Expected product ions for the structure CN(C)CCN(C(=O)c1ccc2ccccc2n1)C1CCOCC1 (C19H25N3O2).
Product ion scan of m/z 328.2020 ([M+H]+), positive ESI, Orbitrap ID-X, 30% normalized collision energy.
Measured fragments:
BIG PEAKS, > 30 %: m/z 199.0866 [C12H11N2O+] / 283.1444 [C17H19N2O2+]
MID-SIZE PEAKS, 5–30 %: m/z 72.0807 [C4H10N+]
